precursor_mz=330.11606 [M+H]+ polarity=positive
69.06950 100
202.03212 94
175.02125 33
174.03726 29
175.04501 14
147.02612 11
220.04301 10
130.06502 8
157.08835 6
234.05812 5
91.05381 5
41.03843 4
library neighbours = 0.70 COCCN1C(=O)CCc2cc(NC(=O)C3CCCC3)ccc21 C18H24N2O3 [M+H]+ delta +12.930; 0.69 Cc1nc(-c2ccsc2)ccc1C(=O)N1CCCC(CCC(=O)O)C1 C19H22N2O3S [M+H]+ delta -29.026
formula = C18H19NO3S
fragments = 202.03212 C11H8NOS+, 175.04501 C10H9NS+, 175.02125 C10H7OS+, 174.03726 C10H8NS+, 69.06950 C5H9+
smiles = COC(=O)c1cc(-c2ccccc2)sc1NC(=O)C1CCCC1
instrument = Orbitrap ID-X
collision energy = NCE 60%
